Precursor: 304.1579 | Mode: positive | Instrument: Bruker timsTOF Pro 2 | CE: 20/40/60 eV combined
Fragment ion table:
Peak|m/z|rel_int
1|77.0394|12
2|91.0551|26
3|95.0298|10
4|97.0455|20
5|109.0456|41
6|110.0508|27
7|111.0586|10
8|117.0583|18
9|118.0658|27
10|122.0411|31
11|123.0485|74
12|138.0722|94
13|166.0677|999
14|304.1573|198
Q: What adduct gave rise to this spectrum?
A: [M+H]+
Q: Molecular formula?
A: C15H18FN5O
Q: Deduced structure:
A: CN(C)c1ccc(C(=O)Nc2nnc(C3CC3)n2C)cc1F
Q: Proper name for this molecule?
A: N-(5-cyclopropyl-4-methyl-4H-1,2,4-triazol-3-yl)-4-(dimethylamino)-3-fluorobenzamide
